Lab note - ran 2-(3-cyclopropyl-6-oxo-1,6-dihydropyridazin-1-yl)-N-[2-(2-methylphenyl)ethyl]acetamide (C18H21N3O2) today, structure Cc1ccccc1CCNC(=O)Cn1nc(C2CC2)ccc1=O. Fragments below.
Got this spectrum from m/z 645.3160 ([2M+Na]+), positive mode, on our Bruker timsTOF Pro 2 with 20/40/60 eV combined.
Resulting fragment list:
m/z	Intensität
162.100	10
334.152	100
